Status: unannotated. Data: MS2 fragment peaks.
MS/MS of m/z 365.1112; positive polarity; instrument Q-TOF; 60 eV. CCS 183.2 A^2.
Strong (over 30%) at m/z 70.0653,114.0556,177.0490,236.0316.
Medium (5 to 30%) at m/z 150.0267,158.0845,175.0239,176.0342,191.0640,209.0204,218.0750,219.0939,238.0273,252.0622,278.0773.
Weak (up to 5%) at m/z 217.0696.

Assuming [M+H]+, subtracting the adduct gives 365.1112 - 1.0073 = 364.1039 Da for the neutral.
At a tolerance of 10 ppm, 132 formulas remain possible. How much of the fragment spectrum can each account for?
C10H17ClF4N6O2 +0.4 ppm, 95%
C16H12N8O3 +1.9 ppm, 98%
C14H17N6O4P -2.7 ppm, 97%
C16H20N4O2S2 +3.2 ppm, 98%
Tie-break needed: C16H20N4O2S2 = C16H12N8O3 on fragment coverage. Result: C16H20N4O2S2 (+3.2 ppm, RDBE 9).
Breaking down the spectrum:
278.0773 C13H16N3S2+, loss of C3H5NO2
236.0316 C10H10N3S2+, loss of C6H11NO2
218.0750 C11H12N3S+, loss of C5H9NO2S
114.0556 C5H8NO2+, loss of C11H13N3S2
70.0653 C4H8N+, loss of C12H13N3O2S2
Bond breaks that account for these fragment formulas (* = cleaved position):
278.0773 *CCSc1nc(N)c2c3c(sc2n1)CC(C)CC3
236.0316 *Sc1nc(N)c2c3c(sc2n1)CC(*)CC3
218.0750 *c1nc(N)c2c3c(sc2n1)CC(C)CC3
114.0556 *CCN1CCOC1=O
In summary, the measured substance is CC1CCc2c(sc3nc(SCCN4CCOC4=O)nc(N)c23)C1, of composition C16H20N4O2S2.
